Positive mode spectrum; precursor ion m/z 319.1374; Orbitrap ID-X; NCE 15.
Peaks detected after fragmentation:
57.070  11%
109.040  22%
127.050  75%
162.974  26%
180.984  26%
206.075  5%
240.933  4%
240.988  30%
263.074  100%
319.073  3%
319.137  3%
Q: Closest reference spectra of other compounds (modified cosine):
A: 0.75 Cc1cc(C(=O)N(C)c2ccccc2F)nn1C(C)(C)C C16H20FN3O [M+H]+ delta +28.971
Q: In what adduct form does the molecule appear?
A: [M+H]+
Q: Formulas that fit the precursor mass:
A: C16H16F2N4O (+2.8 ppm), C12H21F3O6 (+3.5 ppm), C16H24F2S2 (+4.3 ppm); 23 CHNOPSFCl formulas within 5 ppm
Q: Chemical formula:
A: C16H16F2N4O
Q: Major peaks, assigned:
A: 263.074 C12H9F2N4O+, 57.070 C4H9+
Q: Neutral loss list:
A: C4H8 (butene) to 263.074
Q: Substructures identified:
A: benzene ring, pyrazole, aryl fluoride
Q: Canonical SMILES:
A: Cc1cc(-c2nc(-c3ccc(F)c(F)c3)no2)nn1C(C)(C)C
Q: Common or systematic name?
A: 5-(1-tert-butyl-5-methyl-1H-pyrazol-3-yl)-3-(3,4-difluorophenyl)-1,2,4-oxadiazole
